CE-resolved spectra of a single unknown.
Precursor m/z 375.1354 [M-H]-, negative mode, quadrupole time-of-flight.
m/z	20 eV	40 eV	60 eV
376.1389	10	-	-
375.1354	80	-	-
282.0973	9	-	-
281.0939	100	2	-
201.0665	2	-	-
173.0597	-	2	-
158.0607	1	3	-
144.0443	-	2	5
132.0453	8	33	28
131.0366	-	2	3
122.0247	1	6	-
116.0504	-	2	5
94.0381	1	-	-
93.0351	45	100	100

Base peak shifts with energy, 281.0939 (C16H13N2O3-) first, then 93.0351 (C6H5O-) at the top of the ramp.
Q: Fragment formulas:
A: 281.0939 C16H13N2O3-; 132.0453 C8H6NO-; 93.0351 C6H5O-
Q: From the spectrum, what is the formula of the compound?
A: C22H20N2O4
Q: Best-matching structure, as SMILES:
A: O=C(NCCN1C(=O)Cc2ccccc21)c1occc1COc1ccccc1
